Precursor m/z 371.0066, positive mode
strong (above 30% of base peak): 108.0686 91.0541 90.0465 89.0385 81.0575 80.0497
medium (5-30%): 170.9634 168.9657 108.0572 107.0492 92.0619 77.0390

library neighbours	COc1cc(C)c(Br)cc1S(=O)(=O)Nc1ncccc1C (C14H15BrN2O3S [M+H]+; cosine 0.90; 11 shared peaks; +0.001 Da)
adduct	[M+H]+
formula	C14H15BrN2O3S
diagnostic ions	77.0390 = phenyl
rdbe	8
groups	methoxy, sulfonamide, benzene ring, pyridine, aryl bromide
smiles	COc1cc(C)c(Br)cc1S(=O)(=O)Nc1cccc(C)n1
name	5-bromo-2-methoxy-4-methyl-N-(6-methylpyridin-2-yl)benzene-1-sulfonamide
instrument	Bruker timsTOF Pro 2
collision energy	60 eV
ccs	172.8
